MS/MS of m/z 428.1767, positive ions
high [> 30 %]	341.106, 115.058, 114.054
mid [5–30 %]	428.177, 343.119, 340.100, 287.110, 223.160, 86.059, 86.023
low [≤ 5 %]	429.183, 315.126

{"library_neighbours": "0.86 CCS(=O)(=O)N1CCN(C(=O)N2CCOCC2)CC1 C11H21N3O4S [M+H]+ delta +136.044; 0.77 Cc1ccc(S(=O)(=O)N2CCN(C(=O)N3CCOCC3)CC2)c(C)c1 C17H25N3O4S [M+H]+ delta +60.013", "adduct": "[M]+", "candidate_formulas": "C21H22F2N6O2 (0.0 ppm), C17H27F3N2O7 (+0.5 ppm), C23H26ClFN4O (-1.6 ppm); 85 CHNOPSFCl formulas within 5 ppm", "formula": "C21H22F2N6O2", "precursor_ion": "C21H22F2N6O2+", "fragments": "287.110 C15H13F2N4+; 114.054 C5H8NO2+; 86.059 C4H8NO+; 86.023 C3H4NO2+", "class": "Organoheterocyclic compounds > Pyrrolidines > Phenylpyrrolidines", "groups": "alcohol, urea, benzene ring, pyrrolidine, pyrazole, pyrimidine, aryl fluoride", "name": "Larotrectinib", "smiles": "O=C(Nc1cnn2ccc(N3CCCC3c3cc(F)ccc3F)nc12)N1CCC(O)C1", "instrument": "Orbitrap ID-X", "collision_energy": "NCE 20"}
